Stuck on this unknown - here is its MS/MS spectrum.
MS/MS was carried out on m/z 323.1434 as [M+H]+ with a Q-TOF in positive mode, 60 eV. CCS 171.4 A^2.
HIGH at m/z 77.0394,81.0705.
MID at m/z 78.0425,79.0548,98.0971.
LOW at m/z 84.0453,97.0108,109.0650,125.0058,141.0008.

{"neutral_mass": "322.1351", "precursor_ion": "C16H23N2O3S+", "formula": "C16H22N2O3S", "rdbe": "7", "smiles": "C=CCNC(=O)C1(NS(=O)(=O)c2ccccc2)CCCCC1", "name": "1-benzenesulfonamido-N-(prop-2-en-1-yl)cyclohexane-1-carboxamide"}
